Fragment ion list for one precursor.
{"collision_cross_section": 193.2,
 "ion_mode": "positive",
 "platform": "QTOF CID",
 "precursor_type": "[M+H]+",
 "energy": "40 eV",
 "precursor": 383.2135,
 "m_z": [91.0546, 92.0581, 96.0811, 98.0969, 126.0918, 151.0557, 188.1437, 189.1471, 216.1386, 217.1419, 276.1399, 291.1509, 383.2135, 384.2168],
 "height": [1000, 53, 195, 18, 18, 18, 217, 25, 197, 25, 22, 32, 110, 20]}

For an [M+H]+ ion, the uncharged species has mass 383.2135 - 1.0073 = 382.2062 Da.
Formula: C23H27FN2O2, +1.5 ppm, RDBE 11 (one of 55 candidates at 10 ppm).
Which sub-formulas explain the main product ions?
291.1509 C16H20FN2O2+, loss of toluene (C7H8)
216.1386 C14H18NO+, loss of C9H10FNO
188.1437 C13H18N+, loss of C10H10FNO2
96.0811 C6H10N+, loss of C17H18FNO2
91.0546 C7H7+, loss of C16H21FN2O2; benzyl/tropylium
Substructures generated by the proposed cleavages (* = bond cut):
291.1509 *N1CCC(C)(C(=O)NC2COc3ccc(F)cc3C2)CC1
216.1386 *C(=O)C1(C)CCN(Cc2ccccc2)CC1
188.1437 *C1(C)CCN(Cc2ccccc2)CC1
96.0811 *N1CCC(*)(C)CC1
Correct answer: CC1(C(=O)NC2COc3ccc(F)cc3C2)CCN(Cc2ccccc2)CC1 with formula C23H27FN2O2
